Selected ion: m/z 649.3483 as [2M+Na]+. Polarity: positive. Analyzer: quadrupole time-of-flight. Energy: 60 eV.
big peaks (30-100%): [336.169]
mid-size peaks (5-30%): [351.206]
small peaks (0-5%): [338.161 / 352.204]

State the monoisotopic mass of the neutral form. 313.1790
Elemental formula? C18H23N3O2
Peak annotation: 336.169 C18H23N3NaO2+
